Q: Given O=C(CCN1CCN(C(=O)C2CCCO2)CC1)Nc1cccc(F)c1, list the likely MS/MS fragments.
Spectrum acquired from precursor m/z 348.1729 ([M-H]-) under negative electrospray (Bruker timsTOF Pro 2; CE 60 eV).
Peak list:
major: 110.041 [C6H5FN-]
moderate: 90.034 [C6H4N-]	114.055 [C5H8NO2-]	164.052 [C9H7FNO-]
minor: 84.044 [C4H6NO-]	96.046 [C5H6NO-]	98.061 [C5H8NO-]	150.037 [C8H5FNO-]
